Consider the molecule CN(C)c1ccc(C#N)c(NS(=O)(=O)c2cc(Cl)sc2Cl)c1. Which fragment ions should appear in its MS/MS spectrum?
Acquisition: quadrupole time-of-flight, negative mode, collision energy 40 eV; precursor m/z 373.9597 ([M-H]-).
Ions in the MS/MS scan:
dominant: 114.9419 [C4ClS-] 128.9448 321.9511 [C12H5ClN3O2S2-] 357.9295 [C12H6Cl2N3O2S2-]
intermediate: 223.0220 257.9897 274.0221 373.9608 [C13H10Cl2N3O2S2-]
Ion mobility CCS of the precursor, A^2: 176.9
